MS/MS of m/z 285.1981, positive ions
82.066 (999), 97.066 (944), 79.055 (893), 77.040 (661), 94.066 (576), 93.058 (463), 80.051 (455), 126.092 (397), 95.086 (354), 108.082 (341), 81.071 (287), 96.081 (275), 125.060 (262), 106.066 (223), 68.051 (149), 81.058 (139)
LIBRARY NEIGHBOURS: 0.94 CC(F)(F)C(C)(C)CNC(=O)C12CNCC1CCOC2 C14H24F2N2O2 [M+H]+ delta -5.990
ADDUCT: [M+H]+
FORMULA: C15H25FN2O2
SMILES: O=C(NCC1CCC(F)CC1)C12CNCC1CCOC2
INSTRUMENT: Bruker timsTOF Pro 2
COLLISION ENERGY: 60 eV
CCS: 170.3
